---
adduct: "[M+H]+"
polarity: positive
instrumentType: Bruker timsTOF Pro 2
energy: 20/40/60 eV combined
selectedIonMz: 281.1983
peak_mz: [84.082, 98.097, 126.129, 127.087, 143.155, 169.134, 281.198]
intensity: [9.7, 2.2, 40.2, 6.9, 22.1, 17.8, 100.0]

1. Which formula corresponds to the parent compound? C14H24N4O2
2. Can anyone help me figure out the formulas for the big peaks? 169.134 C9H17N2O+, 143.155 C8H19N2+, 127.087 C6H11N2O+, 126.129 C8H16N+, 84.082 C5H10N+
3. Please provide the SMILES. CCCN1CCCC1CNC(=O)Nc1c(C)noc1C
